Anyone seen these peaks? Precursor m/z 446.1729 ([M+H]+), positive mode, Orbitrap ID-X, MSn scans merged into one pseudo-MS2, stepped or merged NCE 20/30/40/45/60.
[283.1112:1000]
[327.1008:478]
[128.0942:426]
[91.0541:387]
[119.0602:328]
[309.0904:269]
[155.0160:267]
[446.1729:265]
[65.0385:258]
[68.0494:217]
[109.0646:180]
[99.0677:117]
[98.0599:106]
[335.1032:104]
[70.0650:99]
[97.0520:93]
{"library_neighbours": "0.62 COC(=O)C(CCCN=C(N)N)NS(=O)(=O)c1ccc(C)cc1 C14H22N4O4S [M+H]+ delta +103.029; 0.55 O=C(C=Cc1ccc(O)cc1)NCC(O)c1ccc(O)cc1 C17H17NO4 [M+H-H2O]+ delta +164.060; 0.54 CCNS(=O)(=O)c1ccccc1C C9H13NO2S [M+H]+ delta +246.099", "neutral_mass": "445.1671", "formula": "C22H27N3O5S", "fragments": "309.0904 C14H17N2O4S+; 283.1112 C13H19N2O3S+; 155.0160 C7H7O2S+; 128.0942 C6H12N2O+; 119.0602 C7H7N2+; 91.0541 C7H7+; 68.0494 C4H6N+; 65.0385 C5H5+", "groups": "sulfonamide, urea, benzene ring, morpholine", "smiles": "CCOc1ccccc1NC(=O)N1CC2CN(S(=O)(=O)c3ccc(C)cc3)CC(C1)O2"}
